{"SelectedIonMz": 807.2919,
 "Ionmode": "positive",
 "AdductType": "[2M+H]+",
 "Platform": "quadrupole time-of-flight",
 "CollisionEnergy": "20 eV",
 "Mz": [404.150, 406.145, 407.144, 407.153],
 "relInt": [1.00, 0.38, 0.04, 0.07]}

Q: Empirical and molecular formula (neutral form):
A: C19H22ClN5O3
